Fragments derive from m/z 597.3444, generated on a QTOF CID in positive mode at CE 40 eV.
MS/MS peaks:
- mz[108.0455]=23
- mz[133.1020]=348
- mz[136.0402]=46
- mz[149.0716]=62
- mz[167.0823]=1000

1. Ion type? [2M+H]+
2. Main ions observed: 167.0823 C8H11N2O2+, 149.0716 C8H9N2O+, 133.1020 C10H13+
3. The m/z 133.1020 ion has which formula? C10H13+
4. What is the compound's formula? C18H22N2O2
5. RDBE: 9
6. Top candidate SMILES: Cc1cc(O)nc(C(=O)N(C)C(C)c2ccc(C)cc2C)c1
